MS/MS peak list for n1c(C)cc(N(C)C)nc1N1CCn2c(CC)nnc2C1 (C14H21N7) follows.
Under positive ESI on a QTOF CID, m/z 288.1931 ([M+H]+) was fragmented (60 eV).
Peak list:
intense, over 30%: m/z 95.061 [C5H7N2+], 107.061 [C6H7N2+], 109.076 [C6H9N2+], 136.087 [C7H10N3+], 177.114 [C9H13N4+], 179.130 [C9H15N4+]
moderate, 5 to 30%: m/z 80.050, 82.065, 92.049, 96.056 [C4H6N3+], 119.060 [C7H7N2+], 134.072 [C7H8N3+]
